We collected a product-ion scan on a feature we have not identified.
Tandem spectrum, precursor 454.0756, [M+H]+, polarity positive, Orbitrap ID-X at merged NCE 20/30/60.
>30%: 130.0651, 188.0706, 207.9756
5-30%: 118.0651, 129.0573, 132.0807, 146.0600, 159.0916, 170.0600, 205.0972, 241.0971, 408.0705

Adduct [M+H]+ -> M = 454.0756 - 1.0073 = 453.0683 Da
Elemental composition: C22H20BrN3O3, -1.1 ppm, RDBE 14.
Formulas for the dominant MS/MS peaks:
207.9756 C9H7BrN+, loss of C13H14N2O3
205.0972 C11H13N2O2+, loss of C11H8BrNO
188.0706 C11H10NO2+, loss of C11H11BrN2O
159.0916 C10H11N2+, loss of C12H10BrNO3; tryptophan immonium
132.0807 C9H10N+, loss of C13H11BrN2O3
130.0651 C9H8N+, loss of C13H13BrN2O3; indolylmethyl (quinolinium)
129.0573 C9H7N+, loss of C13H14BrN2O3
Candidate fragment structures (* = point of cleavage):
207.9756 *Cn1ccc2c(Br)cccc21
205.0972 *NC(Cc1c[nH]c2ccccc12)C(=O)O
188.0706 *C(Cc1c[nH]c2ccccc12)C(=O)O
159.0916 *NC(*)Cc1c[nH]c2ccccc12
We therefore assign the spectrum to O=C(CCn1ccc2c(Br)cccc21)NC(Cc1c[nH]c2ccccc12)C(=O)O, a compound of formula C22H20BrN3O3.
What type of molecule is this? Carboxylic acids and derivatives
